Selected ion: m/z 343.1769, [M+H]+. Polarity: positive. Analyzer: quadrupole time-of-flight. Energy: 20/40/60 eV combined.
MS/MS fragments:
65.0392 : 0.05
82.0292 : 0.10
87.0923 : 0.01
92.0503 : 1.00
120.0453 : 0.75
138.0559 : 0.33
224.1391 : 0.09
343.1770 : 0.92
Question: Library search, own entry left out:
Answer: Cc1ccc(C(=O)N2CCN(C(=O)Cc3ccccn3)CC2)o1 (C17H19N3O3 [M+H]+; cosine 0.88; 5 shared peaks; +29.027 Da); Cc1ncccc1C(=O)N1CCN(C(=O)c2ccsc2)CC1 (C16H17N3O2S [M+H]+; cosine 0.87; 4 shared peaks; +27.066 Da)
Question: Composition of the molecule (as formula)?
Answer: C18H22N4O3
Question: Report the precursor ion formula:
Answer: C18H23N4O3+
Question: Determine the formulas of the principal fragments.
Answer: 138.0559 C7H8NO2+, 120.0453 C7H6NO+, 92.0503 C6H6N+
Question: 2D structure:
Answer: c1cccnc1CC(=O)N1CCN(C(=O)c2c(C)noc2CC)CC1
Question: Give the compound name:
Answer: 1-[4-(5-ethyl-3-methyl-1,2-oxazole-4-carbonyl)piperazin-1-yl]-2-(pyridin-2-yl)ethan-1-one
